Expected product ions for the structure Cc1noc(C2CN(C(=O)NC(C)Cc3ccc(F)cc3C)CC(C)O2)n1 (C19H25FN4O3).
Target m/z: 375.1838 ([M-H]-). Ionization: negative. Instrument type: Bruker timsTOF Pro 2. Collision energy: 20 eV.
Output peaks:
[97.041, 65] "C4H5N2O-"
[110.050, 36]
[125.038, 48]
[138.066, 1000] "C6H8N3O-"
[249.145, 58]
[300.119, 25]
[316.042, 22]
Collision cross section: 186.4
